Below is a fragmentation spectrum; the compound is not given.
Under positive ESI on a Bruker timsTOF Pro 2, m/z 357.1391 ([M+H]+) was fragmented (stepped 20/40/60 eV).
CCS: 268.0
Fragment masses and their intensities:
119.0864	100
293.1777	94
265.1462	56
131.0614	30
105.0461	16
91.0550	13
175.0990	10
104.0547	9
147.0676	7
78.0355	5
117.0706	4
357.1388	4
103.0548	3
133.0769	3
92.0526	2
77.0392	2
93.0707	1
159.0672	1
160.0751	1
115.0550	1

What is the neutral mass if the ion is [M+H]+? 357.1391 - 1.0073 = 356.1318 Da.
The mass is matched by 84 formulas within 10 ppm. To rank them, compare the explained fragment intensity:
C15H21FN4O3S 0.0 ppm, 100%
C16H25N2O3PS -1.5 ppm, 100%
C17H25ClN2O2S -2.0 ppm, 100%
C18H20N4O2S +3.2 ppm, 100%
C9H22FN8O2PS +2.9 ppm, 89%
Coverage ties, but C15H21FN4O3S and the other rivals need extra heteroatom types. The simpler C18H20N4O2S is right (+3.2 ppm; RDBE 11).
Fragment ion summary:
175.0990 C9H11N4+, loss of C9H10O2S
147.0676 C7H7N4+, loss of C11H14O2S
119.0864 C9H11+, loss of C9H10N4O2S
91.0550 C7H7+, loss of C11H14N4O2S; benzyl/tropylium
78.0355 C5H4N+, loss of C13H17N3O2S
Which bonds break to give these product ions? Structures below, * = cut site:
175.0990 *c1nnc(-c2ccccn2)n1CC
147.0676 *c1nnc(-c2ccccn2)n1*
119.0864 *Cc1ccc(C)c(C)c1
78.0355 *c1ccccn1
Record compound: 2-{5-[(3,4-dimethylphenyl)methanesulfonyl]-4-ethyl-4H-1,2,4-triazol-3-yl}pyridine [C18H20N4O2S] O=S(=O)(Cc1ccc(C)c(C)c1)c1nnc(-c2ccccn2)n1CC
